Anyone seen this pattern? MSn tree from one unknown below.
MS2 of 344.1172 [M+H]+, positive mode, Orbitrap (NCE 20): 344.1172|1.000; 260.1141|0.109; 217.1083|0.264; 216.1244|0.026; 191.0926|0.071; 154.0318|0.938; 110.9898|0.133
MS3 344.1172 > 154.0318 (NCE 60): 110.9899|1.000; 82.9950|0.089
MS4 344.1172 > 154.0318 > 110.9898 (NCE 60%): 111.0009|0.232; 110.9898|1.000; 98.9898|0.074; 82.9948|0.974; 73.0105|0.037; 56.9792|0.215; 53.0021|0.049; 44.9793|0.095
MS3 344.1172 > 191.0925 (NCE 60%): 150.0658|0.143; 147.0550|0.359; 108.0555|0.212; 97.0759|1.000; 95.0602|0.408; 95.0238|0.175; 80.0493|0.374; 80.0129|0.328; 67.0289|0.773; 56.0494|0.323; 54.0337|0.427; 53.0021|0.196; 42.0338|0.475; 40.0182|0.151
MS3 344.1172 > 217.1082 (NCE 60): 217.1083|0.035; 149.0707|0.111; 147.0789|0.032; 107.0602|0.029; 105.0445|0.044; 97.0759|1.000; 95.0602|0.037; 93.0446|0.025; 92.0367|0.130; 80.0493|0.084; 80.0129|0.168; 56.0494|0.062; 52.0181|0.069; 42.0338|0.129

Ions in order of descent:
C16H18N5O2S+ -(C9H10N4O)-> C7H8NOS+ -(C2H5N)-> C5H3OS+
C16H18N5O2S+ -(C7H7NOS)-> C9H11N4O+
C16H18N5O2S+ -(C5H5NOS)-> C11H13N4O+
FORMULA	C16H17N5O2S
SMILES	c1(-n2nc(C)cc2C)ccc(=O)n(CCNC(=O)c2cccs2)n1
